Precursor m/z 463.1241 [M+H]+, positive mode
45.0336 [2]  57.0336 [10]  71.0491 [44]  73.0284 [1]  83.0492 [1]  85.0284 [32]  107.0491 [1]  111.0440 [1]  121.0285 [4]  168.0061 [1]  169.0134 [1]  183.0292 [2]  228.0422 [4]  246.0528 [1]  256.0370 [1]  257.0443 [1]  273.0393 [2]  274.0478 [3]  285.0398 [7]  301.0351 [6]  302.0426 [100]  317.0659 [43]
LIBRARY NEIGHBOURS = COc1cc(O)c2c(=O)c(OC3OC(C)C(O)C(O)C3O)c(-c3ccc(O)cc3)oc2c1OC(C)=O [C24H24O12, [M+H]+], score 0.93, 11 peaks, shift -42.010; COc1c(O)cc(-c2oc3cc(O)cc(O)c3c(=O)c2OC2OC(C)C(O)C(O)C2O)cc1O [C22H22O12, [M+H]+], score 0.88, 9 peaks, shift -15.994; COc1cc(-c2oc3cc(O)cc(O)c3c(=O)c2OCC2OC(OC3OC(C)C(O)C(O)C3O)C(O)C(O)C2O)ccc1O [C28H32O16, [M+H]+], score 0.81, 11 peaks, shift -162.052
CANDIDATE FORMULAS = C12H26ClF3N4O7S (+1.2 ppm), C22H22O11 (+1.3 ppm), C22H21F2N2O5P (+2.6 ppm), C21H23ClF4N2OS (+2.7 ppm), C20H23F4N2O2PS (+3.1 ppm); 186 CHNOPSFCl formulas within 5 ppm
FORMULA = C22H22O11
FRAGMENTS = 317.0659 C16H13O7+, 302.0426 C15H10O7+, 71.0491 C4H7O+
SMILES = COc1cc(O)c2c(=O)c(OC3OC(C)C(O)C(O)C3O)c(-c3ccc(O)cc3)oc2c1O
INSTRUMENT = Orbitrap ID-X
COLLISION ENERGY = NCE 60
